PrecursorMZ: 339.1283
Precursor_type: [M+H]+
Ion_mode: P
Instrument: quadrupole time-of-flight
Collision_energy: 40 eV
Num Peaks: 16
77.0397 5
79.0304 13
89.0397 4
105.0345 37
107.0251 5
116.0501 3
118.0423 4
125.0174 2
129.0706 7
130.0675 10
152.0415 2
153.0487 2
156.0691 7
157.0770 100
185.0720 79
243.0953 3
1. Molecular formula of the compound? C18H18N4OS
2. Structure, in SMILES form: Cc1csc(N(C(=O)c2ccc(Cn3cccn3)cc2)C2CC2)n1
